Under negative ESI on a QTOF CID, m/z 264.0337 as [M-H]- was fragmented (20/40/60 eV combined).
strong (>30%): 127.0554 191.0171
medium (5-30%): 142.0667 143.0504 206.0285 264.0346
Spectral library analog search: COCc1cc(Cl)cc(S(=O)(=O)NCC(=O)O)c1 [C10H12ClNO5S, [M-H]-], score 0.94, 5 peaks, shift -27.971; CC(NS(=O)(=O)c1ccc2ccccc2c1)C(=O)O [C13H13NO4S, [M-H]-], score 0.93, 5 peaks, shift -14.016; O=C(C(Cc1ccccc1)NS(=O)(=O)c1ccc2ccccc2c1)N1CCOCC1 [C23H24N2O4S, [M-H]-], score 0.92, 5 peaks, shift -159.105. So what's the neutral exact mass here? 265.0409. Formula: C12H11NO4S. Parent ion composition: C12H10NO4S-. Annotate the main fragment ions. 206.0285 C10H8NO2S-, 191.0171 C10H7O2S-, 127.0554 C10H7-. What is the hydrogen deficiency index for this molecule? 8. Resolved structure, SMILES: O=C(O)CNS(=O)(=O)c1ccc2ccccc2c1. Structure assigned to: 2-(naphthalene-2-sulfonamido)acetic acid.
